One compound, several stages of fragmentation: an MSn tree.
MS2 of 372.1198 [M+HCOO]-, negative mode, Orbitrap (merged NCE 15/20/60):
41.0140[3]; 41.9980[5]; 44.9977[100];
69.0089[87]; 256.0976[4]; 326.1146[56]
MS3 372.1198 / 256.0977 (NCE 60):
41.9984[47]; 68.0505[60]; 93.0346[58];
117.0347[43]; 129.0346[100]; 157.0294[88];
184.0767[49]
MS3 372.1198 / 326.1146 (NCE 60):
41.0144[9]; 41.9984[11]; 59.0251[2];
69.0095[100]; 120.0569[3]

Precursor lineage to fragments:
C18H18N3O6-, minus C3H4N2O3 gives C15H14NO3-
C18H18N3O6-, minus CH2O2 gives C17H16N3O4-
Candidate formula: C17H17N3O4. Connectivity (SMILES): O=C(Cc1coc2ccccc12)NC1(c2ncon2)CCOCC1. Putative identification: 2-(1-benzofuran-3-yl)-N-[4-(1,2,4-oxadiazol-3-yl)oxan-4-yl]acetamide.
